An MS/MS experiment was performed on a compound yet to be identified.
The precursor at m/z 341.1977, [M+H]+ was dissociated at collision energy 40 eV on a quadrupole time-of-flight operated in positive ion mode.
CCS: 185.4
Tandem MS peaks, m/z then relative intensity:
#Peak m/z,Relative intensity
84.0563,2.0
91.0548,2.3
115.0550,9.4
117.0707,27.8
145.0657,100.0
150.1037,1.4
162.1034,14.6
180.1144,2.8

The [M+H]+ assignment implies a neutral mass of 341.1977 - 1.0073 = 340.1904 Da.
Taking C19H24N4O2 from the 39 candidates at 10 ppm (+1.5 ppm error, RDBE 10).
Annotated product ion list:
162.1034 C9H12N3+, loss of C10H13NO2
145.0657 C10H9O+, loss of C9H16N4O
117.0707 C9H9+, loss of C10H16N4O2
115.0550 C9H7+, loss of C10H18N4O2
Candidate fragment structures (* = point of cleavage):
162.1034 *CC1CC(c2nncn2C)CC1*
145.0657 *C(=O)c1cccc2c1CCC2
117.0707 *c1cccc2c1CCC2
115.0550 *c1cccc2c1CCC2
Conclusion: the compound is Cn1cnnc1C1CC(O)C(CNC(=O)c2cccc3c2CCC3)C1, formula C19H24N4O2.
